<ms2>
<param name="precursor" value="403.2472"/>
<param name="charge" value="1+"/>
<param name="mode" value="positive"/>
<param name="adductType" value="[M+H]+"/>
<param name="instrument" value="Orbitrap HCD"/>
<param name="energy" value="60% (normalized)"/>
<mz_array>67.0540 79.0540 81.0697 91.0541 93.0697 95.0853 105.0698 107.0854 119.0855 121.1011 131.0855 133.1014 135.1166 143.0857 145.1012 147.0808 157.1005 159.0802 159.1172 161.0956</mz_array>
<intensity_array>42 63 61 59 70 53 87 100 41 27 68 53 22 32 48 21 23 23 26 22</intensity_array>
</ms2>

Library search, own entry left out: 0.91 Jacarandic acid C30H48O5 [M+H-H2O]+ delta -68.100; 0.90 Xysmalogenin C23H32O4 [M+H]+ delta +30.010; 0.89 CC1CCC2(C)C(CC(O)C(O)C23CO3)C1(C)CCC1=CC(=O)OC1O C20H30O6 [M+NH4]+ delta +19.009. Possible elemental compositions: C24H34O5 (-1.7 ppm), C20H30F4N4 (-1.8 ppm), C15H28F2N10O (-4.1 ppm); 32 CHNOPSFCl formulas within 5 ppm. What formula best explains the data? C24H34O5. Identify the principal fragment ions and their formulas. 107.0854 C8H11+; 105.0698 C8H9+; 93.0697 C7H9+. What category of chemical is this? Steroid lactones. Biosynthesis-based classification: Terpenoids > Steroids > Bufadienolides. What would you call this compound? Gamabufotalin. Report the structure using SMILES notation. CC12CCC(O)CC1CCC1C2C(O)CC2(C)C(c3ccc(=O)oc3)CCC12O. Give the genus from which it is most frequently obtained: Bufo.
